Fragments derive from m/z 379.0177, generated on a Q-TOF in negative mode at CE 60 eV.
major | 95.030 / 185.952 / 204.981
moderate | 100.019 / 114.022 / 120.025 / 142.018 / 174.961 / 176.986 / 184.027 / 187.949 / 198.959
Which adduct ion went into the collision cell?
[M-H]-
Molecular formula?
C16H11Cl2FN4O2
Which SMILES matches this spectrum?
O=C(Nc1cc(Cl)c(O)c(Cl)c1)c1cn(Cc2cccc(F)c2)nn1
